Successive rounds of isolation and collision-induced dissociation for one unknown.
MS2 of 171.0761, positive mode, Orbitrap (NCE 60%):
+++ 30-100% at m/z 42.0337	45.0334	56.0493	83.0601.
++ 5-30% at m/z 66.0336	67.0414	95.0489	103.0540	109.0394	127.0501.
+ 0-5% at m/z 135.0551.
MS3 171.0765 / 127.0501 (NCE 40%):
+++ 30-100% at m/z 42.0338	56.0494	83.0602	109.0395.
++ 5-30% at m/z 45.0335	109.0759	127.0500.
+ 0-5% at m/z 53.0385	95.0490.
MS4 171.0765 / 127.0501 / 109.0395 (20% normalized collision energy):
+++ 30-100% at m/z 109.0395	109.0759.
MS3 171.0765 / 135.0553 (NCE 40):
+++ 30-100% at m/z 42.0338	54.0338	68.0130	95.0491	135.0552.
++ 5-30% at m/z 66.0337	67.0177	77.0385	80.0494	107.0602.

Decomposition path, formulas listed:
C7H11N2O3+, minus C2H4O gives C5H7N2O2+, minus H2O gives C5H5N2O+
C7H11N2O3+, minus H4O2 gives C7H7N2O+
1. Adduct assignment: [M+H]+
2. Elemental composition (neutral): C7H10N2O3
3. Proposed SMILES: Cc1nn(CCO)cc1C(=O)O
